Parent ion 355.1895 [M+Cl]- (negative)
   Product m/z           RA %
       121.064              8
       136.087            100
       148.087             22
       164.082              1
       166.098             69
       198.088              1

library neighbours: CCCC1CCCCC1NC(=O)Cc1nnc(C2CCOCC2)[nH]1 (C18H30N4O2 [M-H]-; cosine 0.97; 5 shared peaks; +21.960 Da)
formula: C17H28N4O2
fragments: 166.098 C8H12N3O-; 148.087 C8H10N3-; 136.087 C7H10N3-
name: N-(3-cyclopentylpropyl)-2-[5-(oxan-4-yl)-4H-1,2,4-triazol-3-yl]acetamide
smiles: O=C(Cc1nc(C2CCOCC2)n[nH]1)NCCCC1CCCC1
instrument: Orbitrap ID-X
collision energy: 60% (normalized)
